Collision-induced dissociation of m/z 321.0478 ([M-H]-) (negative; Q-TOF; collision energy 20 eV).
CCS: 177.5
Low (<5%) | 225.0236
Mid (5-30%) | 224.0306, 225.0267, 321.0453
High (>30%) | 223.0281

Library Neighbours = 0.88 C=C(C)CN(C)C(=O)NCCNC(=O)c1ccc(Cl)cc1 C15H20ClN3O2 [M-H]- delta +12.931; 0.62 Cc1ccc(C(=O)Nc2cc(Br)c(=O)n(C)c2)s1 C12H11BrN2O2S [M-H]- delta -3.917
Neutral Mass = 322.0543
Candidate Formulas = C15H15ClN2O2S (+2.5 ppm), C15H9F3N2O3 (-4.5 ppm), C12H13ClF2N2O4 (+5.9 ppm); 99 CHNOPSFCl formulas within 10 ppm
Formula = C15H15ClN2O2S
Smiles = Cc1ccc(C(=O)NCC(=O)NCc2ccc(Cl)cc2)s1
